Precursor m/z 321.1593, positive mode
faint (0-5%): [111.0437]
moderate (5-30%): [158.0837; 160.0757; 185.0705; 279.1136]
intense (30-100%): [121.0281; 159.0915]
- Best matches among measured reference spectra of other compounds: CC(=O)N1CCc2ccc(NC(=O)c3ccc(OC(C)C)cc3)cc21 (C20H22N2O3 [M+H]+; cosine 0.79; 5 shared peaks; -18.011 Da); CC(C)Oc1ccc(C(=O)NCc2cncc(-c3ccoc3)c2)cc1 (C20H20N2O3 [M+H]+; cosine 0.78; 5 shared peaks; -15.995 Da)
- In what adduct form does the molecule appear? [M+H]+
- Which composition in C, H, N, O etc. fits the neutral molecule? C20H20N2O2
- Predicted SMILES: Cc1ccc2c(NC(=O)c3ccc(OC(C)C)cc3)cccc2n1
- Instrument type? Orbitrap ID-X
- CE: NCE 60
